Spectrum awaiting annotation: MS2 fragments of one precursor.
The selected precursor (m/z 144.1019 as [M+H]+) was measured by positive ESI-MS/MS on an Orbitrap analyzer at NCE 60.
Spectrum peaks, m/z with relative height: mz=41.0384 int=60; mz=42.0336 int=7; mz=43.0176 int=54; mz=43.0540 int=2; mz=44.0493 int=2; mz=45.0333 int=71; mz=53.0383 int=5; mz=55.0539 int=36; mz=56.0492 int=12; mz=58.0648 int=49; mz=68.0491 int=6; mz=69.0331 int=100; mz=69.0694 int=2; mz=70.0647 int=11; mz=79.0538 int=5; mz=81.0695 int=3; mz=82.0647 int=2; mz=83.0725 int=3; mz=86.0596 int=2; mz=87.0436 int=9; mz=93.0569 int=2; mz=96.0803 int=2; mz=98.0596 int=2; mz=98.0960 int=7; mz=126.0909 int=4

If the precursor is [M+H]+, then M = 144.1019 - 1.0073 = 143.0946 Da.
Of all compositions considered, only C7H13NO2 agrees within 5 ppm (error 0.0 ppm, RDBE 2).
Fragment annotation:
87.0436 C4H7O2+, loss of C3H7N
70.0647 C4H8N+, loss of C3H6O2 (methyl acetate or propionic acid); pyrrolinium (proline/pyrrolidine immonium)
69.0331 C4H5O+, loss of C3H9NO
58.0648 C3H8N+, loss of C4H6O2
56.0492 C3H6N+, loss of C4H8O2
55.0539 C4H7+, loss of C3H7NO2
45.0333 C2H5O+, loss of C5H9NO
43.0176 C2H3O+, loss of C5H11NO
41.0384 C3H5+, loss of C4H9NO2
Formula C7H13NO2 - structure CCC1NCCC1C(=O)O.
